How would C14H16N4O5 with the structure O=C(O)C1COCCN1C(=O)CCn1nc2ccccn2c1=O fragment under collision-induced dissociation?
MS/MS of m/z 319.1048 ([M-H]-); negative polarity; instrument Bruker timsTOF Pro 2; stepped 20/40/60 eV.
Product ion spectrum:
71.015 7 C3H3O2-
78.035 2 C5H4N-
106.030 3 C6H4NO-
130.050 4 C5H8NO3-
134.036 100 C6H4N3O-
184.062 31 C8H10NO4-
206.057 3
319.105 3 C14H15N4O5-
CCS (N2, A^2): 175.0
